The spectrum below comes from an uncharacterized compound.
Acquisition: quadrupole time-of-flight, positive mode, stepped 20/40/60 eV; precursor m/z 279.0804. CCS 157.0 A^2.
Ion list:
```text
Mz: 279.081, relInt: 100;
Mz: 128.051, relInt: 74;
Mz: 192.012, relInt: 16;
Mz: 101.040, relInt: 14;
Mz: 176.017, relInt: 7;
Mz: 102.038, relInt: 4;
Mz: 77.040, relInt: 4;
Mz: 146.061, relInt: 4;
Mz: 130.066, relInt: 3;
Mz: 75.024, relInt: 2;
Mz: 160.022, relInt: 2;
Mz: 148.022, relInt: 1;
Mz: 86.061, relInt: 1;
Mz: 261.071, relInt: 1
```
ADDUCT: [M+H]+
PRECURSOR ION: C13H15N2O3S+
DIAGNOSTIC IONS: 77.040 = phenyl
FORMULA: C13H14N2O3S
SMILES: O=S(=O)(c1cccc2cccnc12)N1CCC(O)C1
